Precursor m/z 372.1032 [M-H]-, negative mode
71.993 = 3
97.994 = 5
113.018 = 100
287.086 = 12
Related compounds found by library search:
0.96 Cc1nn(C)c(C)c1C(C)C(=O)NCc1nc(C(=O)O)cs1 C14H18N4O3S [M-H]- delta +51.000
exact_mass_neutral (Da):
373.1096
Based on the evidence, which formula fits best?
C18H19N3O4S
Which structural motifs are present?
carboxylic acid; amide; lactam; benzene ring; thiazole
Translate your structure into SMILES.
CC(c1ccccc1)N1CC(C(=O)NCc2nc(C(=O)O)cs2)CC1=O
MS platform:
Bruker timsTOF Pro 2
CE:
40 eV
CCS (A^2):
184.5
